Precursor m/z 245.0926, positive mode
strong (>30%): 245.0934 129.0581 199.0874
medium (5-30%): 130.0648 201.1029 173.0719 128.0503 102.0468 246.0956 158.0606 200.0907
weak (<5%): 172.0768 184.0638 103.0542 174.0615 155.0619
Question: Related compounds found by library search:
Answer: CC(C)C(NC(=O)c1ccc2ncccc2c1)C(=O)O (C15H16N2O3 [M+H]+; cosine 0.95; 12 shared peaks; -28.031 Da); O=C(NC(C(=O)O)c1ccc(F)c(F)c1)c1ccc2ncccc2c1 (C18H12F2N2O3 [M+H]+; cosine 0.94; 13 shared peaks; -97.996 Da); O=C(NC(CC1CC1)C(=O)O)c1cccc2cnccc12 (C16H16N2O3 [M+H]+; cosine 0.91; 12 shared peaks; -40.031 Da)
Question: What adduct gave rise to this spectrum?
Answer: [M+H]+
Question: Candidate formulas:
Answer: C13H12N2O3 (+2.2 ppm), C7H14F2N2O5 (-7.2 ppm), C8H12F4N2O2 (+7.5 ppm), C13H15ClF2 (+9.4 ppm); 21 CHNOPSFCl formulas within 10 ppm
Question: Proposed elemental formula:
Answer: C13H12N2O3
Question: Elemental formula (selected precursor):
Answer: C13H13N2O3+
Question: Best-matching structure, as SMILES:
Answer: c1cnc2ccc(C(=O)NC(C)C(=O)O)cc2c1
Question: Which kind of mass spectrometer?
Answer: Bruker timsTOF Pro 2
Question: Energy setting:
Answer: stepped 20/40/60 eV
Question: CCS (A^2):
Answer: 159.5
